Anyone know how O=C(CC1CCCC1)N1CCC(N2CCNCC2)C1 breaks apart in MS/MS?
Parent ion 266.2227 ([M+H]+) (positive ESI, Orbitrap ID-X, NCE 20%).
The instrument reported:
70.065 4
156.149 7
180.138 22
266.222 100
